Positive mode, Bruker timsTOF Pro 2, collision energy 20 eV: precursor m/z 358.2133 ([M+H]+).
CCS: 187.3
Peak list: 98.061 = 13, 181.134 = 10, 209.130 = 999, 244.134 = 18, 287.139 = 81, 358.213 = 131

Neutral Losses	C4H9N (pyrrolidine) to 287.139
Formula	C20H27N3O3
Groups	amide; urea; benzene ring; piperidine; pyrrolidine
Smiles	Cc1ccc2c(c1)OCCN2C(=O)C1CCCN(C(=O)N2CCCC2)C1
